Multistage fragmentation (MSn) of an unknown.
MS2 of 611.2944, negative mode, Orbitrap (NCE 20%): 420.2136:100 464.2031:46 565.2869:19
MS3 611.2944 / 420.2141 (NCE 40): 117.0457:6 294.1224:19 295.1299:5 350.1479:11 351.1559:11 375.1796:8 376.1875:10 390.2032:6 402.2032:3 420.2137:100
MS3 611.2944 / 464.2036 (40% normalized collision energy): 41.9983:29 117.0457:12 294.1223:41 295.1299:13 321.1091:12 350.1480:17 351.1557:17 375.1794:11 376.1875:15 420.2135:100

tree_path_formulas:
C29H39N8O7-, minus C6H13NO3 gives C23H26N7O4-
1. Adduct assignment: [M+HCOO]-
2. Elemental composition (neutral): C28H38N8O5
3. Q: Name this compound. HDACs/mTOR Inhibitor 1
4. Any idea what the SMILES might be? N(C(=O)N1CCOC(C)C1)c1ccc(-c2nc(N3CCOCC3)c3cnn(CCCCCCC(=O)NO)c3n2)cc1
